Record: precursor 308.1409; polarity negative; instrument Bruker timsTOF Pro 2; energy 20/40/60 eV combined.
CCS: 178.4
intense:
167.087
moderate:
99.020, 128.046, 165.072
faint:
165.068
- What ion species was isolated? [M-H]-
- What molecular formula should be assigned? C18H19N3O2
- Top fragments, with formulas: 167.087 C13H11-, 165.072 C13H9-, 128.046 C4H6N3O2-, 99.020 C3H3N2O2-
- Tentative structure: O=C1NCC(C(=O)NCC(c2ccccc2)c2ccccc2)N1
